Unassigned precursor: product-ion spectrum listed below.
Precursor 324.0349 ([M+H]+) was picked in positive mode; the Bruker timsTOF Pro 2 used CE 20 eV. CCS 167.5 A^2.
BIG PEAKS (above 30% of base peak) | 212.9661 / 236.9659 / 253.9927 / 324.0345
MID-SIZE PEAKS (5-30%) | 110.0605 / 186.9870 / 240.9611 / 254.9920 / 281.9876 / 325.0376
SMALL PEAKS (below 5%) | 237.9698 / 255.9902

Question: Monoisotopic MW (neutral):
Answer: 323.0269
Question: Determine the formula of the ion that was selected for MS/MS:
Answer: C13H15BrN3O2+
Question: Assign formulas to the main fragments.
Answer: 281.9876 C10H9BrN3O2+, 253.9927 C9H9BrN3O+, 212.9661 C7H6BrN2O+, 186.9870 C6H8BrN2+, 110.0605 C6H8NO+
Question: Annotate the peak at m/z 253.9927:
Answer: C9H9BrN3O+
Question: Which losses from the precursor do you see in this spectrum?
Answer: C3H6 (propene) to 281.9876
Question: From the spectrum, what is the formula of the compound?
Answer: C13H14BrN3O2
Question: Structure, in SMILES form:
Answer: Cc1cnc(NC(=O)c2cc(C(C)C)no2)c(Br)c1
Question: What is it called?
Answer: N-(3-bromo-5-methylpyridin-2-yl)-3-(propan-2-yl)-1,2-oxazole-5-carboxamide
